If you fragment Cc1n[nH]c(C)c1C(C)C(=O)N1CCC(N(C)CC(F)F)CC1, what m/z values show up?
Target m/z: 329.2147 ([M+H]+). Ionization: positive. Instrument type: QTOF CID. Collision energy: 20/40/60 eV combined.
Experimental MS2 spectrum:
82.066=0.02,84.081=0.04,123.092=1.00,151.087=0.18,179.136=0.03,234.161=0.21,329.216=0.43
